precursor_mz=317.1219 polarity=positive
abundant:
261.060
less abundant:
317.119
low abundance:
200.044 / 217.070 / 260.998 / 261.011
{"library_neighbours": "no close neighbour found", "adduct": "[M+H]+", "candidate_formulas": "C13H15F3N4O2 (-0.3 ppm), C11H12N10O2 (+0.5 ppm), C18H18ClFN2 (+1.2 ppm), C8H21FN6O2S2 (-1.6 ppm), C16H22F2S2 (+4.8 ppm); 28 CHNOPSFCl formulas within 5 ppm", "formula": "C13H15F3N4O2", "fragments": "261.060 C9H8F3N4O2+", "name": "tert-butyl n-{[7-(trifluoromethyl)-[1,2,4]triazolo[4,3-a]pyridin-3-yl]methyl}carbamate", "smiles": "CC(C)(C)OC(=O)NCc1nnc2cc(C(F)(F)F)ccn12", "instrument": "Orbitrap ID-X", "collision_energy": "20% (normalized)"}
